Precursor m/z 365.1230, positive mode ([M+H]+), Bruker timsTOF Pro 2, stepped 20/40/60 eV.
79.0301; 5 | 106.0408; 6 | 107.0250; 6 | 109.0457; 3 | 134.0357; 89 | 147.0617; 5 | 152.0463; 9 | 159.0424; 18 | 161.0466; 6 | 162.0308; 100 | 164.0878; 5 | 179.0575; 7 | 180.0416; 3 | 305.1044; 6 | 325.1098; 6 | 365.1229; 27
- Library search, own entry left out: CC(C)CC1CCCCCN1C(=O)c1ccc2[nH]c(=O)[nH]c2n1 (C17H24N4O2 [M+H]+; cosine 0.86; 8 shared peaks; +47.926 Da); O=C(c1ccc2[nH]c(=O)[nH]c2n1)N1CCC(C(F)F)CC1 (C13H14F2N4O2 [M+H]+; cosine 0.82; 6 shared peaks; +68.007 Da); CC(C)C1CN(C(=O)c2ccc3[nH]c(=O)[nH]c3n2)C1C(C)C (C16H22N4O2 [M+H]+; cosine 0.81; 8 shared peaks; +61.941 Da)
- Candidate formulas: C8H17F4N8O2P (+2.5 ppm), C11H23ClF2N4O3S (+2.7 ppm), C17H15F3N4O2 (+2.8 ppm), C14H22ClFN4O2S (+5.8 ppm); 115 CHNOPSFCl formulas within 10 ppm
- Predicted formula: C17H15F3N4O2
- What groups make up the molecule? amide; benzene ring; pyridine; imidazole; trifluoromethyl
- Structure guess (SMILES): CC(Cc1ccccc1C(F)(F)F)NC(=O)c1ccc2[nH]c(=O)[nH]c2n1
